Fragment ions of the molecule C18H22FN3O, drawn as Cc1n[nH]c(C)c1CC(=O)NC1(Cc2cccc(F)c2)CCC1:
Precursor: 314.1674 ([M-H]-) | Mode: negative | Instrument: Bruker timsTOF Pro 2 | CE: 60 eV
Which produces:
89.0397,49[C7H5-] 94.0538,27[C5H6N2-] 95.0617,5[C5H7N2-] 107.0618,22[C6H7N2-] 108.0455,4[C6H6NO-] 109.0454,100[C7H6F-] 109.0777,6 130.0674,3 133.0459,4[C9H6F-] 134.0409,11[C8H5FN-]
Collision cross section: 172.2
